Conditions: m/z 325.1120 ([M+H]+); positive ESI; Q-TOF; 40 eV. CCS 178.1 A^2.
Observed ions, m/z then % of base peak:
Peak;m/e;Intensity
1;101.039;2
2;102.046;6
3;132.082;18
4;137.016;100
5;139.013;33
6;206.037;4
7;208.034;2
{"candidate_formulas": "C16H18ClFN2O2 (+2.0 ppm), C16H21ClN2OS (-4.9 ppm), C14H22F2O2S2 (+5.5 ppm), C9H14F6N4O2 (+8.1 ppm), C11H20F4O4S (+8.9 ppm); 62 CHNOPSFCl formulas within 10 ppm", "formula": "C16H18ClFN2O2", "smiles": "Cc1nc(CN2CC(F)CC2CO)oc1-c1ccc(Cl)cc1"}
